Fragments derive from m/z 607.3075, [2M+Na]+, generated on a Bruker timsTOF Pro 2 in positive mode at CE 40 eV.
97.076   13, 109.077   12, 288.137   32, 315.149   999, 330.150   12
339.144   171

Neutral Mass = 292.1587
Formula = C16H21FN2O2
Fragments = 288.137 C15H20FNNaO2+
Smiles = C1CCNC(=O)C(C)N1C(=O)C(CC)c1ccc(F)cc1
